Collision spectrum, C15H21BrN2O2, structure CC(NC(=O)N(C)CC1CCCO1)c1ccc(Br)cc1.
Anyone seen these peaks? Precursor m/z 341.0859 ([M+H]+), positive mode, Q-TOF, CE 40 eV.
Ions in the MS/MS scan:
67.0547 (66) = C5H7+, 70.0656 (78) = C4H8N+, 85.0650 (457) = C5H9O+, 98.0967 (262) = C6H12N+
104.0626 (185) = C8H8+, 116.1074 (999) = C6H14NO+, 182.9810 (130) = C8H8Br+
Ion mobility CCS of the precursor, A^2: 174.3
